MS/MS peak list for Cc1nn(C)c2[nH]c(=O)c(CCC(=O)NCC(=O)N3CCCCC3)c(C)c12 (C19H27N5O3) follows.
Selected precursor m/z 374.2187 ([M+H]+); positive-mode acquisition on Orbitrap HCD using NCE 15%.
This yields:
strong (>30%): 143.1178 232.1081
medium (5-30%): 86.0963 289.1295 374.2178
